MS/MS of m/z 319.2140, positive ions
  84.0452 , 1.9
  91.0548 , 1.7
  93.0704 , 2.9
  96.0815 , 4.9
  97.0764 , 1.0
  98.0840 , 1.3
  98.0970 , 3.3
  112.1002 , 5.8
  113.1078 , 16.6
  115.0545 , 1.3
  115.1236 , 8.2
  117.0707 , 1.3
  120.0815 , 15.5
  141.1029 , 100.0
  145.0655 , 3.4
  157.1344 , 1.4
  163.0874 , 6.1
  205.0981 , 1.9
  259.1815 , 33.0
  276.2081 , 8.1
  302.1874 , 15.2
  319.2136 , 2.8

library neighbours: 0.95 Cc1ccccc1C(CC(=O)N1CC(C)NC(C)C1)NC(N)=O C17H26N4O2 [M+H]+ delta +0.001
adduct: [M+H]+
neutral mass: 318.2056
formula: C17H26N4O2
rdbe: 7
smiles: Cc1cccc(C(CC(=O)N2CC(C)NC(C)C2)NC(N)=O)c1
instrument: Bruker timsTOF Pro 2
collision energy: stepped 20/40/60 eV
ccs: 180.4
